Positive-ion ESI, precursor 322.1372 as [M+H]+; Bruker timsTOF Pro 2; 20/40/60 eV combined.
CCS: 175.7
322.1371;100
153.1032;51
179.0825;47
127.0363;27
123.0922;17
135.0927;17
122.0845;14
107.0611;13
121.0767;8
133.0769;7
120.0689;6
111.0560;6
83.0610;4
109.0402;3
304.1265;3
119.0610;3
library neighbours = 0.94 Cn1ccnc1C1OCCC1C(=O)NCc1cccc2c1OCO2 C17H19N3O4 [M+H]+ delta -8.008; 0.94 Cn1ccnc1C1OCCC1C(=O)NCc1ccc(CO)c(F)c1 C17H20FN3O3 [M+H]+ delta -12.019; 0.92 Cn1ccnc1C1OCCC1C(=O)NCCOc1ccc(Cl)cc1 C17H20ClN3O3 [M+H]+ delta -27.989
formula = C16H17F2N3O2
precursor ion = C16H18F2N3O2+
fragments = 304.1265 C16H16F2N3O+; 179.0825 C9H11N2O2+; 127.0363 C7H5F2+; 83.0610 C4H7N2+
groups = amide, benzene ring, imidazole, aryl fluoride
smiles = Cn1ccnc1C1OCCC1C(=O)NCc1ccc(F)c(F)c1
name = (2R,3R)-N-[(3,4-difluorophenyl)methyl]-2-(1-methyl-1H-imidazol-2-yl)oxolane-3-carboxamide
